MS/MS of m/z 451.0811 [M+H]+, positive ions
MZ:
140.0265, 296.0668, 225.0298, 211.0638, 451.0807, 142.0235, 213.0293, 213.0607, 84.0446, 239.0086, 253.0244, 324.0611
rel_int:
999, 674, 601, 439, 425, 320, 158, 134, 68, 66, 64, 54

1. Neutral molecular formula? C20H17ClF2N4O2S
2. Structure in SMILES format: CN(CC(=O)Nc1nc(-c2cc(F)ccc2F)cs1)CC(=O)Nc1ccccc1Cl
3. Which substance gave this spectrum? 2-({[(2-chlorophenyl)carbamoyl]methyl}(methyl)amino)-N-[4-(2,5-difluorophenyl)-1,3-thiazol-2-yl]acetamide
4. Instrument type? Bruker timsTOF Pro 2
5. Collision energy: stepped 20/40/60 eV
6. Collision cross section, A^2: 203.8
